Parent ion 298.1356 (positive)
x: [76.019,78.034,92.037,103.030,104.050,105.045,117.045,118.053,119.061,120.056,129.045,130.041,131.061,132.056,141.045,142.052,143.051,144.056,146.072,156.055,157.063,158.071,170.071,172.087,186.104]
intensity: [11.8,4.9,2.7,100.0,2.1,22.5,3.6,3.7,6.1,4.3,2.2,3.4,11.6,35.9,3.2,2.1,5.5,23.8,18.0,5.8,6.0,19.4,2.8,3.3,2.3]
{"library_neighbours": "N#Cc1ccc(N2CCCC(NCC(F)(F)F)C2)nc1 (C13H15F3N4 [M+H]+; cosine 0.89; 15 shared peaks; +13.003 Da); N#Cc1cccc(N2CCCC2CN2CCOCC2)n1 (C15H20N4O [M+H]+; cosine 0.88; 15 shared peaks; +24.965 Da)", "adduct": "[M+H]+", "formula": "C17H16FN3O", "precursor_ion": "C17H17FN3O+", "rdbe": "11", "smiles": "N#Cc1ccc(N2CCC(Oc3ccc(F)cc3)CC2)nc1", "instrument": "Bruker timsTOF Pro 2", "collision_energy": "60 eV", "ccs": "176.7"}
